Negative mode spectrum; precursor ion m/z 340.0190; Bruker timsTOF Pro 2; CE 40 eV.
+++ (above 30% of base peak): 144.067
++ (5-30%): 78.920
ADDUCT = [M-H]-
FORMULA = C14H16BrNO4
SMILES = O=C(O)CC1COCCN1C(=O)Cc1ccc(Br)cc1
NAME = 2-{4-[2-(4-bromophenyl)acetyl]morpholin-3-yl}acetic acid
